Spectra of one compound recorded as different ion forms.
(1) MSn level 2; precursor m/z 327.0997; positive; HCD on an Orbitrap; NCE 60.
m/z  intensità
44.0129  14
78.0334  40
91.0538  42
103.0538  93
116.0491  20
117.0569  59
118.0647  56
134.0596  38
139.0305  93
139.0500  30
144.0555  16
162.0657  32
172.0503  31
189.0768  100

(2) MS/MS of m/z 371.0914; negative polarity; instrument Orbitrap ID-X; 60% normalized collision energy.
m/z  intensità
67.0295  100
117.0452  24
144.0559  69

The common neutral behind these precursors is 326.0924 from 327.0997 as [M+H]+; 326.0932 from 371.0914 as [M+HCOO]-.
Top-ranked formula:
C17H15ClN4O
Assign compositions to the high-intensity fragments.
from the [M+HCOO]- precursor, 117.0452 C7H5N2-; 67.0295 C3H3N2-
Suggested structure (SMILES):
CC(NC(=O)c1ccc(-n2cccn2)nc1)c1ccc(Cl)cc1
